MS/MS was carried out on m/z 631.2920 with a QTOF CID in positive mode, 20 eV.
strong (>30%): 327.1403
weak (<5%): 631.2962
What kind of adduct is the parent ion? [2M+Na]+
Determine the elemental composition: C13H19F3N4O
